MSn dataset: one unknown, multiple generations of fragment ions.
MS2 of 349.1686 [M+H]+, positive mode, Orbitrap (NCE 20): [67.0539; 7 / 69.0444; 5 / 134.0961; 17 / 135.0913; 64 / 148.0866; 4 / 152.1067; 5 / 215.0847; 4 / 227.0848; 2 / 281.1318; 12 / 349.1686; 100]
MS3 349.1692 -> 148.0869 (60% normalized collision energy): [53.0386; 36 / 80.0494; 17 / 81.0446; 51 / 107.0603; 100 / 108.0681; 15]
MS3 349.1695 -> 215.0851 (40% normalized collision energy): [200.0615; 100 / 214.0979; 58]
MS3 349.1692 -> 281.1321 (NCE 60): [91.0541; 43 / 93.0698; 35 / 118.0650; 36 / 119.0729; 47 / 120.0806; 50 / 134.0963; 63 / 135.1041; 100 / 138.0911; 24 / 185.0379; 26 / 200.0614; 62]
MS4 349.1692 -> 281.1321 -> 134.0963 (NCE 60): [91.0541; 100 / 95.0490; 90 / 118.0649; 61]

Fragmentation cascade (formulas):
C17H25N4O2S+ -(C9H15NO2S)-> C8H10N3+
C17H25N4O2S+ -(C8H10N2)-> C9H15N2O2S+
C17H25N4O2S+ -(C3H4N2)-> C14H21N2O2S+ -(C5H9NO2S)-> C9H12N+
{"formula": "C17H24N4O2S", "smiles": "Cc1ccc(S(=O)(=O)NC2CC(Cn3cccn3)C2)cc1N(C)C"}
